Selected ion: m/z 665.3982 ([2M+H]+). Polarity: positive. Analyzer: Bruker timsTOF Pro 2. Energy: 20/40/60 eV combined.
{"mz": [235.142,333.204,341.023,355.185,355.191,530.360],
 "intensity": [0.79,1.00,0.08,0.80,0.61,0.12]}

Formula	C16H24N6O2
Fragments	333.204 C16H25N6O2+
